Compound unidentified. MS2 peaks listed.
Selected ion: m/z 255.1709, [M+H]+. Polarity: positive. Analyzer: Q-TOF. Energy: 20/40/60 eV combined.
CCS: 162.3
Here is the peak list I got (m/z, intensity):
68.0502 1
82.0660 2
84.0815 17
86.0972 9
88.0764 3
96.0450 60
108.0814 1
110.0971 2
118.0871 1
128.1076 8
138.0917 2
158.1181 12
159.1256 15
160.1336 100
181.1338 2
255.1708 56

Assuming [M+H]+, subtracting the adduct gives 255.1709 - 1.0073 = 254.1636 Da for the neutral.
Got 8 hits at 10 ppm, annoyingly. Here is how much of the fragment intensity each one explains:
C10H23FN2O4 -2.2 ppm, 54%
C13H22N2O3 +2.3 ppm, 99%
C7H23N6O2P +6.3 ppm, 18%
C11H19FN6 -7.5 ppm, 13%
Formula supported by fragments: C13H22N2O3, +2.3 ppm, RDBE 4.
Main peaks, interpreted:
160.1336 C8H18NO2+, loss of C5H5NO
159.1256 C8H17NO2+, loss of C5H6NO
158.1181 C8H16NO2+, loss of C5H7NO
128.1076 C7H14NO+, loss of C6H9NO2
96.0450 C5H6NO+, loss of C8H17NO2
86.0972 C5H12N+, loss of C8H11NO3
84.0815 C5H10N+, loss of C8H13NO3
Annotation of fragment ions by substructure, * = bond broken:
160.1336 *N1CC(COC)OC(C)(C)C1
159.1256 *N1CC(COC)OC(C)(C)C1
158.1181 *N1CC(COC)OC(C)(C)C1
96.0450 *Cc1cnoc1C
The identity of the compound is CC1(C)CN(Cc2cnoc2C)CC(COC)O1, formula C13H22N2O3.
